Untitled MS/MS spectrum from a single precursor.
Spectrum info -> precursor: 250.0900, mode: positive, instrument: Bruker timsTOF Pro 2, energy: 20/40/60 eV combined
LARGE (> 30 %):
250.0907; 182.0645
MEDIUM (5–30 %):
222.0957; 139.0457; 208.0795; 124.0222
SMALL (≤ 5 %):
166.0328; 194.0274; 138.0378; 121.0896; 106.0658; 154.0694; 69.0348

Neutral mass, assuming [M+H-CH3OH]+: 250.0900 + 31.0189 = 281.1089 Da.
Only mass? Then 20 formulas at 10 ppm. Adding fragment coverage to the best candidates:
C14H19NO3S +1.3 ppm, 98%
C9H20ClN5OS +4.4 ppm, 75%
C8H20N5O2PS +5.0 ppm, 82%
C7H16FN7O2S +6.8 ppm, 79%
Formula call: C14H19NO3S | +1.3 ppm | RDBE 6
Observed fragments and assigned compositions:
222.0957 C12H16NOS+, loss of carbon monoxide (CO)
208.0795 C11H14NOS+, loss of C2H2O
194.0274 C9H8NO2S+, loss of butene (C4H8)
182.0645 C9H12NOS+, loss of C4H4O
166.0328 C8H8NOS+, loss of C5H8O
139.0457 C7H9NS+, loss of C6H7O2
Output: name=methyl 5-tert-butyl-2-cyclopropaneamidothiophene-3-carboxylate; formula=C14H19NO3S; smiles=COC(=O)c1cc(C(C)(C)C)sc1NC(=O)C1CC1
